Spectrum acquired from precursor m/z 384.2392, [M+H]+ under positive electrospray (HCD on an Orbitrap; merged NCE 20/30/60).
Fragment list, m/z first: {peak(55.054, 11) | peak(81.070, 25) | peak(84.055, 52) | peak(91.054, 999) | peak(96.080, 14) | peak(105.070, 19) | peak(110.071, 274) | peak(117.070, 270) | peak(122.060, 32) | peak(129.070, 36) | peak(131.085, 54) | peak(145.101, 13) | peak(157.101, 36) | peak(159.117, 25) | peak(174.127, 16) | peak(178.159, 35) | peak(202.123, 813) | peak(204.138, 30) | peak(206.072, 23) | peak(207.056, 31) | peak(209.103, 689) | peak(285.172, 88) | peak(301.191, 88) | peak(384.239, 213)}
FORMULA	C21H29N5O2
SMILES	COC1CC(c2nncn2C)N(C(=O)N2CCC(Cc3ccccc3)CC2)C1
